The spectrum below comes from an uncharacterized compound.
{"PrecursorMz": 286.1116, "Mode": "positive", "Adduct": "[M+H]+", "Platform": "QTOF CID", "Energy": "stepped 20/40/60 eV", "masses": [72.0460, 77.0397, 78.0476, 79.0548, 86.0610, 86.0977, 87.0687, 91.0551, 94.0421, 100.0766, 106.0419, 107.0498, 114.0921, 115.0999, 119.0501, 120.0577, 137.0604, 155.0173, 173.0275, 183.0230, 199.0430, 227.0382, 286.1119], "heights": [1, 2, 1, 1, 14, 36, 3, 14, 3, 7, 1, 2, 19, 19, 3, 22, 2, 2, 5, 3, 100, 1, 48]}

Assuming [M+H]+, what neutral mass results? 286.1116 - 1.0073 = 285.1043 Da.
Elemental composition C13H19NO4S (+3.0 ppm, RDBE 5), picked from 25 formulas within 10 ppm.
Observed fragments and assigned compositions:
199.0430 C9H11O3S+, loss of C4H9NO
120.0577 C8H8O+, loss of C5H12NO3S
115.0999 C6H13NO+, loss of C7H7O3S
114.0921 C6H12NO+, loss of C7H8O3S
91.0551 C7H7+, loss of C6H13NO4S
86.0977 C5H12N+, loss of C8H8O4S
86.0610 C4H8NO+, loss of C9H12O3S
Cleavage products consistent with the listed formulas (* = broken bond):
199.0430 *C(C)Oc1ccc(S(C)(=O)=O)cc1
120.0577 *c1ccc(OC(*)C)cc1
115.0999 *C(C)C(=O)NCCC
114.0921 *C(C)C(=O)NCCC
Assigned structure CCCNC(=O)C(C)Oc1ccc(S(C)(=O)=O)cc1; molecular formula C13H19NO4S.
